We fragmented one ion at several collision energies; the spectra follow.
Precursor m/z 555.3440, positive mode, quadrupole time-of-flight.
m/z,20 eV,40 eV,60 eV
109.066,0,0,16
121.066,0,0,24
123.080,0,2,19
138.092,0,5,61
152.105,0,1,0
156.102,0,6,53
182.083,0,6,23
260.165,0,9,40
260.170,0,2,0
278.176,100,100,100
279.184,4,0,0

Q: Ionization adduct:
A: [2M+H]+
Q: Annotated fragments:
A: 278.176 C16H24NO3+, 260.165 C16H22NO2+, 182.083 C9H12NO3+, 156.102 C8H14NO2+, 138.092 C8H12NO+, 123.080 C8H11O+, 121.066 C8H9O+, 109.066 C7H9O+
Q: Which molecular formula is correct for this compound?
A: C16H23NO3
Q: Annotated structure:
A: O=C(O)C1CC12CCN(C(=O)CC1=CCCCC1)CC2
Q: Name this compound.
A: 6-[2-(cyclohex-1-en-1-yl)acetyl]-6-azaspiro[2.5]octane-1-carboxylic acid
